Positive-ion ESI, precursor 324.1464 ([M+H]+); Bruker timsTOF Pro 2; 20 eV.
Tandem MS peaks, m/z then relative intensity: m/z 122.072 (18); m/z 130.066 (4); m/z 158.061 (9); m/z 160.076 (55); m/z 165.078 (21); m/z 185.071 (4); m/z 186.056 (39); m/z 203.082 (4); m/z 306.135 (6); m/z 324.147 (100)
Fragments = 186.056 C11H8NO2+, 165.078 C7H9N4O+, 160.076 C10H10NO+, 158.061 C10H8NO+, 122.072 C6H8N3+
Formula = C17H17N5O2
Smiles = Cc1nc(-c2ccccc2)oc1C(=O)NCc1nc(C2CC2)n[nH]1
